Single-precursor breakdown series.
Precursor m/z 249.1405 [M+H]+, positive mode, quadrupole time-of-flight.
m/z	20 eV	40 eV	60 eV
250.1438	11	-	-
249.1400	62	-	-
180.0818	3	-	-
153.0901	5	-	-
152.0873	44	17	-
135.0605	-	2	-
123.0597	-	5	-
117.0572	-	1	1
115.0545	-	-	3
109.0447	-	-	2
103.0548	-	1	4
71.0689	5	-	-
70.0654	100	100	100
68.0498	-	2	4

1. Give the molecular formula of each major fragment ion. 152.0873 C9H11FN+; 70.0654 C4H8N+
2. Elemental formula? C14H17FN2O
3. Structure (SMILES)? O=C(C1CCCN1)N1CCc2cccc(F)c2C1
